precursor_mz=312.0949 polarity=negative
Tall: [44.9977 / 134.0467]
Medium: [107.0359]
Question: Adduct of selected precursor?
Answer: [M+HCOO]-
Question: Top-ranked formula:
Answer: C10H13N5O4
Question: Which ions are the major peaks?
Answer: 134.0467 C5H4N5-
Question: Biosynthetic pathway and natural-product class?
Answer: Carbohydrates; Nucleosides; Purine nucleos(t)ides
Question: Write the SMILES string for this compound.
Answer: Nc1ncnc2c1ncn2C1OC(CO)C(O)C1O
Question: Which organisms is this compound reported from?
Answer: Crocus sativus, Ophiocordyceps sinensis and others
Question: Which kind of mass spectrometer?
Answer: Orbitrap ID-X
Question: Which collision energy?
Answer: NCE 60%
